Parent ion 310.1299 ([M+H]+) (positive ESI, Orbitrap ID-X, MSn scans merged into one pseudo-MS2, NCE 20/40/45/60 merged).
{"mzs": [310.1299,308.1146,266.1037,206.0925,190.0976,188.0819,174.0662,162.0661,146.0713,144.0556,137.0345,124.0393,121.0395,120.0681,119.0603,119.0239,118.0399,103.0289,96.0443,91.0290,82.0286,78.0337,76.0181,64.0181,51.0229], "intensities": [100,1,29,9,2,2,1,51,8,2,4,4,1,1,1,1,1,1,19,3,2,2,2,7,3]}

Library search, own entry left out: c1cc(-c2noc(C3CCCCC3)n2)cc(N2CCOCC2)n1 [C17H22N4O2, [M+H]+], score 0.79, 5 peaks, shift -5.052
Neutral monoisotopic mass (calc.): 309.1226
Anyone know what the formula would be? C16H15N5O2
Identify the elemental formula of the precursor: C16H16N5O2+
SMILES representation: c1ccc(-c2nc(-c3ccnc(N4CCOCC4)c3)no2)nc1
Substance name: 4-{4-[5-(PYRIDIN-2-YL)-1,2,4-OXADIAZOL-3-YL]PYRIDIN-2-YL}MORPHOLINE
